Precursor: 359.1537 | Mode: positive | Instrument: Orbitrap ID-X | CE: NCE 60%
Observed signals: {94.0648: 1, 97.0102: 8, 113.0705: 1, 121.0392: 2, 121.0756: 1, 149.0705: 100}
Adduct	[M+H]+
Formula	C18H22N4O2S
Smiles	O=C(Cc1ccsc1)N1CCN(C(=O)c2cnn3c2CCCC3)CC1
